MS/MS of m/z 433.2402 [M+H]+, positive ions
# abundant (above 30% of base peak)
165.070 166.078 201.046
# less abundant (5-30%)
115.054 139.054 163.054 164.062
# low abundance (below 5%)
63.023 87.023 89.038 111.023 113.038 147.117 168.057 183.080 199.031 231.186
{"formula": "C28H33ClN2", "fragments": "201.046 C13H10Cl+, 166.078 C13H10+, 165.070 C13H9+, 164.062 C13H8+, 115.054 C9H7+", "class": "Benzene and substituted derivatives / Diphenylmethanes", "smiles": "CC(C)(C)c1ccc(CN2CCN(C(c3ccccc3)c3ccc(Cl)cc3)CC2)cc1", "name": "Buclizine", "instrument": "Orbitrap ID-X, MSn scans merged into one pseudo-MS2", "collision_energy": "stepped or merged NCE 20/30/40/60"}
